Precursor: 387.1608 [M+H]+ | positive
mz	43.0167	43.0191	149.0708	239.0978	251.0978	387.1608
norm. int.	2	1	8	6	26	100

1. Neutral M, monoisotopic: 386.1543
2. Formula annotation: C23H19FN4O
3. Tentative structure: c1ccncc1CC(=O)NCc1cn(-c2ccccc2)nc1-c1ccc(F)cc1
4. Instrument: Orbitrap ID-X
5. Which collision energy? 20% (normalized)
